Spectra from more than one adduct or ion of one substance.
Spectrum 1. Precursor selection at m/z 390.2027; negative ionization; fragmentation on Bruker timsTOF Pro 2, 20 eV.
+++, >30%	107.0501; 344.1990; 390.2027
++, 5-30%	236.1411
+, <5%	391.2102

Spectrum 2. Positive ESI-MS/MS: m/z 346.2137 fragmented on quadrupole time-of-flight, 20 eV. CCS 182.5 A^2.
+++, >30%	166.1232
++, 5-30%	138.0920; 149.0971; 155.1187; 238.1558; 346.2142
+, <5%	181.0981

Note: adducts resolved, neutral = 345.2045 from 390.2027 as [M+HCOO]-, 345.2064 from 346.2137 as [M+H]+.
formula	C19H27N3O3
fragments	from the [M+HCOO]- precursor, 344.1990 C19H26N3O3-; 236.1411 C12H18N3O2-; 107.0501 C7H7O-
smiles	Cc1ccc(OCC(C)NC(=O)NC(C)Cc2c(C)noc2C)cc1
